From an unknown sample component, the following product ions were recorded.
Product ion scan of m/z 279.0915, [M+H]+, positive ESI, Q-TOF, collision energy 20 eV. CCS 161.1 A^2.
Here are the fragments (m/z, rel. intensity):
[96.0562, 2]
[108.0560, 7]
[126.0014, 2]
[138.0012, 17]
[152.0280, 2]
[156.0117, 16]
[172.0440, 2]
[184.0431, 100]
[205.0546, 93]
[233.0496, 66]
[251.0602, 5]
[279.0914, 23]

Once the [M+H]+ adduct is accounted for, M = 279.0915 - 1.0073 = 278.0842 Da.
Of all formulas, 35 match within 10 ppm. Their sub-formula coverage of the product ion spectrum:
C13H20Cl2O2 +0.7 ppm, 99%
C12H14N4O2S +1.7 ppm, 100%
C10H19N2O3PS -4.2 ppm, 100%
C9H12F2N4O4 +5.6 ppm, 95%
C8H14N4O7 -7.3 ppm, 99%
Fragment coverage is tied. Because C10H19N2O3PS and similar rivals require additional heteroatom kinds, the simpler C12H14N4O2S is chosen (+1.7 ppm; RDBE 8).
Fragment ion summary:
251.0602 C10H11N4O2S+, loss of ethylene (C2H4)
233.0496 C10H9N4OS+, loss of ethanol (C2H6O)
205.0546 C9H9N4S+, loss of C3H6O2
184.0431 C8H10NO2S+, loss of C4H5N3
156.0117 C6H6NO2S+, loss of C6H9N3
138.0012 C6H4NOS+, loss of C6H11N3O
108.0560 C5H6N3+, loss of C7H9NO2S
Product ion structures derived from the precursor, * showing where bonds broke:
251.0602 *OC(=O)c1nc(CNc2cnccn2)sc1C
233.0496 *C(=O)c1nc(CNc2cnccn2)sc1C
205.0546 *c1nc(CNc2cnccn2)sc1C
184.0431 *Cc1nc(C(=O)OCC)c(C)s1
It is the C12H14N4O2S compound drawn as CCOC(=O)c1nc(CNc2cnccn2)sc1C.
